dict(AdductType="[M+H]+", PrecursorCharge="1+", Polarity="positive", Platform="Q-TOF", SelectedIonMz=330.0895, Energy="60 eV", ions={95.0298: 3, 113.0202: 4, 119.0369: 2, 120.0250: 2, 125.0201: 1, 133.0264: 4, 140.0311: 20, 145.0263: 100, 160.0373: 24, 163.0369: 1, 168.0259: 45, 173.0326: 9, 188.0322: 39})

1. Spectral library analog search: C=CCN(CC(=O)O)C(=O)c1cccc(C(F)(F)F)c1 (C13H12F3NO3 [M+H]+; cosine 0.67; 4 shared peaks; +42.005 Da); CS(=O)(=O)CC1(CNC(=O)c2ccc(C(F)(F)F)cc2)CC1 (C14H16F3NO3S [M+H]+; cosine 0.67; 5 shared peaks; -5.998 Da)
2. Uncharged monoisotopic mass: 329.0810
3. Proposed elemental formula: C14H14F3N3OS
4. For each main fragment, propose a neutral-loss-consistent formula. 188.0322 C8H5F3NO+, 168.0259 C8H4F2NO+, 160.0373 C7H5F3N+, 145.0263 C7H4F3+, 140.0311 C7H4F2N+
5. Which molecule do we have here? N,4-diethyl-N-[4-(trifluoromethyl)phenyl]-1,2,3-thiadiazole-5-carboxamide
6. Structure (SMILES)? CCc1nnsc1C(=O)N(CC)c1ccc(C(F)(F)F)cc1
